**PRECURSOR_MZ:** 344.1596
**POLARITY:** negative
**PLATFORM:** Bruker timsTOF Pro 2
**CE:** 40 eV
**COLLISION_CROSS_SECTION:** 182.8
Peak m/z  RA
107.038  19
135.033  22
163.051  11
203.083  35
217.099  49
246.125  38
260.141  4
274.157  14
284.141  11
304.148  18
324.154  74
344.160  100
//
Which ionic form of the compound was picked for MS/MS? [M-H]-. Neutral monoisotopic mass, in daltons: 345.1664. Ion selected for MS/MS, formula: C16H21F3N3O2-. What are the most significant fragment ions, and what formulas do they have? 324.154 C16H20F2N3O2-, 304.148 C16H19FN3O2-, 274.157 C15H20N3O2-, 246.125 C13H16N3O2-, 217.099 C12H13N2O2-, 203.083 C11H11N2O2-, 135.033 C7H5NO2-, 107.038 C6H5NO-. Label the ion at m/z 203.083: C11H11N2O2-. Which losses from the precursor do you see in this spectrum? FH (hydrogen fluoride) to 324.154. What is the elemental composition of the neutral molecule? C16H22F3N3O2. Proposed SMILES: CCN(CC1CCN(C(=O)c2c[nH]c(=O)cc2C)C1)CC(F)(F)F.
